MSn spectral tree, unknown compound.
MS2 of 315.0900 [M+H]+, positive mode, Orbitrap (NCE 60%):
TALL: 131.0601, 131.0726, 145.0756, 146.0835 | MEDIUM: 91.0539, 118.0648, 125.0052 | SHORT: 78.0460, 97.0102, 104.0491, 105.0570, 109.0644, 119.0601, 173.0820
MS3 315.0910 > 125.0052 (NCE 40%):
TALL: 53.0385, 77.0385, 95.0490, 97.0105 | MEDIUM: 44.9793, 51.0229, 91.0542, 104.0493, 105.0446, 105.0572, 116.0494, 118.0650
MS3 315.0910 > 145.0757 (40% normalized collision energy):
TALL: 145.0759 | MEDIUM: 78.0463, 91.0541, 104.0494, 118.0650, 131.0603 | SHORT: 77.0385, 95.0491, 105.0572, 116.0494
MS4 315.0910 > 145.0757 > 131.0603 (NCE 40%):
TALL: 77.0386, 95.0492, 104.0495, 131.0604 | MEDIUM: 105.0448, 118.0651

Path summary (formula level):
C15H15N4O2S+ -(C9H10N4O)-> C6H5OS+
- Which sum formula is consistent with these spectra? C15H14N4O2S
- Enter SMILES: Cc1ccc(-n2nnnc2CS(=O)(=O)c2ccccc2)cc1
- Proper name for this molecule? 1-(4-methylphenyl)-5-[(phenylsulfonyl)methyl]-1H-tetrazole
